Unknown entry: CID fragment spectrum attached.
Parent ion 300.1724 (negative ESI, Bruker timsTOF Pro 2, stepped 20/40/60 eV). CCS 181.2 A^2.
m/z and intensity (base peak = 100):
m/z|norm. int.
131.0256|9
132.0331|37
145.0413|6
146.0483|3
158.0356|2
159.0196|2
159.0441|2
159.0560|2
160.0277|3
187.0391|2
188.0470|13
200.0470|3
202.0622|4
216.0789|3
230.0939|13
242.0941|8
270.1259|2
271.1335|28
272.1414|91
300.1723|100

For [M-H]- the neutral molecule weighs 300.1724 + 1.0073 = 301.1797.
Candidates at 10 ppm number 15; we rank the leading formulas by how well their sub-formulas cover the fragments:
C17H23N3O2 +2.2 ppm, 100%
C12H24ClN7 +5.0 ppm, 97%
C10H20FN9O +7.3 ppm, 82%
The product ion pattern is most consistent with C17H23N3O2 (mass error +2.2 ppm, RDBE 8).
Which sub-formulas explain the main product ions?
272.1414 C15H18N3O2-, loss of ethylene (C2H4)
271.1335 C15H17N3O2-, loss of C2H5
242.0941 C13H12N3O2-, loss of C4H10
230.0939 C12H12N3O2-, loss of C5H10
202.0622 C10H8N3O2-, loss of C7H14
160.0277 C8H4N2O2-, loss of C9H18N
145.0413 C8H5N2O-, loss of C9H17NO
132.0331 C7H4N2O-, loss of C10H18NO
131.0256 C7H3N2O-, loss of C10H19NO
Product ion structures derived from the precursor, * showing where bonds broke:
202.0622 *N(*)C(=O)c1ccc2[nH]c(OCC)nc2c1
160.0277 *Oc1nc2cc(C(*)=O)ccc2[nH]1
132.0331 *Oc1nc2cc(*)ccc2[nH]1
131.0256 *Oc1nc2cc(*)ccc2[nH]1
What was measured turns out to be CCCN(CC1CC1)C(=O)c1ccc2[nH]c(OCC)nc2c1, i.e. C17H23N3O2.
